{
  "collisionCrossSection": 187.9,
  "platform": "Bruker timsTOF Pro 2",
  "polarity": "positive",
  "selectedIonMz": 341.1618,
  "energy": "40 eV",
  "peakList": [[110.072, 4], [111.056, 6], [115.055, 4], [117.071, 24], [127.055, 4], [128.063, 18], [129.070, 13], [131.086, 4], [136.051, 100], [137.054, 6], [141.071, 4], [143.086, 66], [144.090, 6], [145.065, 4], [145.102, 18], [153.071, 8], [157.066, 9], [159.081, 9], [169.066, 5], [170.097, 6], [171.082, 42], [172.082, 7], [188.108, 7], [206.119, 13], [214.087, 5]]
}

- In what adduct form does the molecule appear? [M+H]+
- Monoisotopic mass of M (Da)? 340.1535
- Give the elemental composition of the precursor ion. C18H21N4O3+
- Major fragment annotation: 171.082 C12H11O+; 143.086 C11H11+; 136.051 C6H6N3O+; 128.063 C10H8+; 117.071 C9H9+
- What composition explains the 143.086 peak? C11H11+
- Molecular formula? C18H20N4O3
- In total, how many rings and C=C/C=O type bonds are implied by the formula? 11
- Output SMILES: c1(C(=O)O)ccccc1C1CCN(C(=O)Nc2ccnnc2C)CC1
